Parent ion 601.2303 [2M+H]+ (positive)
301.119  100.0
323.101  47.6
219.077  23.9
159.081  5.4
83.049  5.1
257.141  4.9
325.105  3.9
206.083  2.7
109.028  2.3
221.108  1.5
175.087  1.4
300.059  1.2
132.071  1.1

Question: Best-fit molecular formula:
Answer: C16H16N2O4
Question: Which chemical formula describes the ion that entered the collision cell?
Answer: C32H33N4O8+
Question: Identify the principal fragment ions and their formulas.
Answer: 301.119 C16H17N2O4+; 219.077 C11H11N2O3+; 83.049 C5H7O+
Question: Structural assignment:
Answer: Cc1ccoc1C(=O)Nc1cccc(N2CCOC2=O)c1C
Question: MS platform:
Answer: Bruker timsTOF Pro 2
Question: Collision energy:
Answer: 20/40/60 eV combined
Question: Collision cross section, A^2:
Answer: 235.0
